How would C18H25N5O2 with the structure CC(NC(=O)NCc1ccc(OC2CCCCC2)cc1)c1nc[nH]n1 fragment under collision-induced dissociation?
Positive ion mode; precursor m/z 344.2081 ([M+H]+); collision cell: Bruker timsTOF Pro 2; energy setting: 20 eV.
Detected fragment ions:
189.1283 44 C13H17O+
139.0621 3 C5H7N4O+
113.0830 50 C4H9N4+
107.0498 100 C7H7O+
96.0564 15 C4H6N3+
Collision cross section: 191.1
